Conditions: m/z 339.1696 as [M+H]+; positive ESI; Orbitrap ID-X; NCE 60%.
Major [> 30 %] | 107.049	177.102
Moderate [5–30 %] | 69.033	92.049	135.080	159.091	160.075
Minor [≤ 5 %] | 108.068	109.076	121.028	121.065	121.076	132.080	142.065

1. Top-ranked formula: C20H22N2O3
2. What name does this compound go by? 2-(4-ethoxyphenyl)-N-[3-(2-oxopyrrolidin-1-yl)phenyl]acetamide
3. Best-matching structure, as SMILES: CCOc1ccc(CC(=O)Nc2cccc(N3CCCC3=O)c2)cc1
